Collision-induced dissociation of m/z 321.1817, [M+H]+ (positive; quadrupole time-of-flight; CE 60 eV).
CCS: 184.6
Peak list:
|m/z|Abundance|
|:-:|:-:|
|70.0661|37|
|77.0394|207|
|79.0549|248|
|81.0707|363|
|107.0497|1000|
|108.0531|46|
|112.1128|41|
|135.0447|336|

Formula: C17H24N2O4
Smiles: COC1CCC(N(C)C(=O)NCc2ccc(C(=O)O)cc2)CC1
Name: 4-({[(4-methoxycyclohexyl)(methyl)carbamoyl]amino}methyl)benzoic acid
